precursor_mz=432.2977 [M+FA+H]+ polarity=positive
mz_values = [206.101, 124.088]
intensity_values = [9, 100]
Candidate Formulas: C22H35N5O (+2.0 ppm), C20H40N3O2P (-2.3 ppm), C17H35F4N5 (+5.4 ppm); 12 CHNOPSFCl formulas within 10 ppm
Formula: C22H35N5O
Name: 1-[1-(6-ethylpyrimidin-4-yl)piperidin-4-yl]-3-{spiro[4.5]decan-6-yl}urea
Smiles: CCc1cc(N2CCC(NC(=O)NC3CCCCC34CCCC4)CC2)ncn1
Instrument: Bruker timsTOF Pro 2
Collision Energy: 60 eV
Ccs: 218.4
